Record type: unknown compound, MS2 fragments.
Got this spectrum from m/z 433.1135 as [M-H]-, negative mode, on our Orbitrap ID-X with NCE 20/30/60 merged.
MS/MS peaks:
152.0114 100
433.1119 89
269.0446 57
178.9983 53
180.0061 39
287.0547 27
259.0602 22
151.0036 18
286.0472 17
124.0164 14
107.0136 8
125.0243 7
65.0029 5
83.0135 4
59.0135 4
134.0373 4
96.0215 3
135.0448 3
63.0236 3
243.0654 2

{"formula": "C21H22O10", "name": "Engeletin", "smiles": "O(C1OC(C)C(O)C(O)C1O)C1C(=O)c2c(O)cc(O)cc2OC1c1ccc(O)cc1", "reported_from": "Vitis vinifera, Smilax glabra, Smilax china, Engelhardia roxburghiana, among others"}
